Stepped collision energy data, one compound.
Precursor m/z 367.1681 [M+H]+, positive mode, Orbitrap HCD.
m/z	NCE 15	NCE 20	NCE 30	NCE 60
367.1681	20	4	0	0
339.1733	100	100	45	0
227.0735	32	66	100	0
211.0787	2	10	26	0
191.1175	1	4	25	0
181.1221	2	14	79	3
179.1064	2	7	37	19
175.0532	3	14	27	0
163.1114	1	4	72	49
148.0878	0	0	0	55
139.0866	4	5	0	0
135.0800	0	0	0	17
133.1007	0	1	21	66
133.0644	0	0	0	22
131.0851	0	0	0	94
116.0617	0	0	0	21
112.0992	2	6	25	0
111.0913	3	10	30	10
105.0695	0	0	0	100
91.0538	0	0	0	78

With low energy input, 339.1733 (C17H27N2O3S+) is the prominent product ion; with high energy input, 105.0695 (C8H9+) is.
Which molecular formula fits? C18H26N2O4S. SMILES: COc1cc(C)c(S(=O)(=O)N2CCN(C3CC3)C(=O)C2)cc1C(C)C.
